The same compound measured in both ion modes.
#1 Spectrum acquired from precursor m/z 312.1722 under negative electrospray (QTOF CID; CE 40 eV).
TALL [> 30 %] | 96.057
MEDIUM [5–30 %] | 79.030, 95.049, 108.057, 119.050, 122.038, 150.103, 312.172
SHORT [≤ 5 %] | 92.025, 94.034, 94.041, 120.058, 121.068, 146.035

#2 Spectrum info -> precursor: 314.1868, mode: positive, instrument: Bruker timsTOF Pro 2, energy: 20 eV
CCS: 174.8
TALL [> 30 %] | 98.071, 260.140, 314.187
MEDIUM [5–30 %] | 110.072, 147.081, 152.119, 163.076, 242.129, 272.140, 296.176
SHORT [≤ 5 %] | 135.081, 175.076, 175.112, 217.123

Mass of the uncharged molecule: 313.1795 from 312.1722 as [M-H]-; 313.1795 from 314.1868 as [M+H]+.
Q: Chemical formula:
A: C18H23N3O2
Q: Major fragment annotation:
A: from the [M-H]- precursor, 150.103 C8H12N3-, 122.038 C5H4N3O-, 119.050 C8H7O-, 96.057 C4H6N3-, 95.049 C6H7O-
Q: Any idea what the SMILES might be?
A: COc1cccc(CCC(=O)Nc2c(C)cnn2CC2CC2)c1
